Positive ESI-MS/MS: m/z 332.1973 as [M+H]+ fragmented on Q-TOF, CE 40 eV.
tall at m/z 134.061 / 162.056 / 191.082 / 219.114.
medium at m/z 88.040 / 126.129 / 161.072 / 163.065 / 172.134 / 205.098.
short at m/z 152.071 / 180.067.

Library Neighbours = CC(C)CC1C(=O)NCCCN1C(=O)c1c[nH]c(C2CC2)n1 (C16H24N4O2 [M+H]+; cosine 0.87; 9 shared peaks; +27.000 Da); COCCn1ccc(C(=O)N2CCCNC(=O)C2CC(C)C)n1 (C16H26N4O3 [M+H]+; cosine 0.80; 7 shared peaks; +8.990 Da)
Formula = C18H25N3O3
Precursor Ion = C18H26N3O3+
Fragments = 219.114 C12H15N2O2+, 191.082 C10H11N2O2+, 162.056 C9H8NO2+, 134.061 C8H8NO+, 126.129 C8H16N+
Smiles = C(=O)(c1cc2c(cn1)OCCC2)N1CCCNC(=O)C1CC(C)C
